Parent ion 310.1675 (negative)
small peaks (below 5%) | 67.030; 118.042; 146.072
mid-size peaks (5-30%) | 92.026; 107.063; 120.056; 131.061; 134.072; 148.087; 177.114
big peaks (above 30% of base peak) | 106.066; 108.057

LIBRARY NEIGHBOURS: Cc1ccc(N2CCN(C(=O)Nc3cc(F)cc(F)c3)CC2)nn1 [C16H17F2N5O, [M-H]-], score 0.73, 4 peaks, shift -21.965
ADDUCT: [M-H]-
CANDIDATE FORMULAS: C17H21N5O (+0.5 ppm), C16H25NO5 (+4.8 ppm), C13H29NO5S (-6.0 ppm), C12H27FN3O3P (-8.5 ppm), C17H26FNOS (+9.2 ppm); 20 CHNOPSFCl formulas within 10 ppm
FORMULA: C17H21N5O
FRAGMENTS: 177.114 C9H13N4-; 148.087 C8H10N3-; 134.072 C7H8N3-; 131.061 C8H7N2-; 120.056 C6H6N3-; 108.057 C5H6N3-; 106.066 C7H8N-; 92.026 C4H2N3-
SMILES: Nc1nccc(C2CCCN(C(=O)c3cc[nH]c3C3CC3)C2)n1
INSTRUMENT: Bruker timsTOF Pro 2
COLLISION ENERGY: 60 eV
CCS: 179.9
